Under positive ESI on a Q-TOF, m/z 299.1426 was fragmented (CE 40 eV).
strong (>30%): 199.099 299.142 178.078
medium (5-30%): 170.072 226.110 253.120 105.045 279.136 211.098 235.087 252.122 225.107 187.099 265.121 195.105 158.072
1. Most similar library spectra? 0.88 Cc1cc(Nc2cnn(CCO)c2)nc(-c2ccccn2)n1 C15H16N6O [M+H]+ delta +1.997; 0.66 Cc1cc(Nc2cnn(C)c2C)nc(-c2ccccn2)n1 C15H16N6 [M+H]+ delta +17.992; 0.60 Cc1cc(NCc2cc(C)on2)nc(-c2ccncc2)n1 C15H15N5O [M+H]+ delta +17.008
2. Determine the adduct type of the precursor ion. [M+H]+
3. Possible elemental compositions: C15H15FN6 (+3.7 ppm), C19H19FO2 (-5.3 ppm), C14H25ClF2S (+6.6 ppm), C14H19FN2O4 (+8.2 ppm); 33 CHNOPSFCl formulas within 10 ppm
4. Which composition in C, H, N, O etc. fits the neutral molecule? C15H15FN6
5. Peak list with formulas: 279.136 C15H15N6+; 265.121 C14H13N6+; 253.120 C13H13N6+; 235.087 C13H9N5+; 187.099 C10H11N4+; 170.072 C10H8N3+; 158.072 C9H8N3+
6. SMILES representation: Cc1cc(Nc2cnn(CCF)c2)nc(-c2ccccn2)n1
